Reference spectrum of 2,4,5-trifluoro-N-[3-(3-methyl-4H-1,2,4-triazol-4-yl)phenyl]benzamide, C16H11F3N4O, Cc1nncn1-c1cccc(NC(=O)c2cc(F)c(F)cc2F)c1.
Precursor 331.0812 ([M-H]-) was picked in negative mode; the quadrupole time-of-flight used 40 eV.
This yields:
91.000[5] | 111.006[100] <C6HF2-> | 131.012[81] <C6H2F3-> | 158.036[31] | 199.062[5] <C10H7N4O->
Ion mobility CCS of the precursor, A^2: 175.6
